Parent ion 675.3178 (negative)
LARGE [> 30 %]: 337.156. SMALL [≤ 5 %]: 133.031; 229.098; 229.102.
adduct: [2M-H]-
formula: C20H22N2O3
fragments: 337.156 C20H21N2O3-
smiles: O=C(Cc1ccccc1O)NCc1cccc(NC(=O)C2CCC2)c1
instrument: Bruker timsTOF Pro 2
collision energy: 40 eV
ccs: 254.0
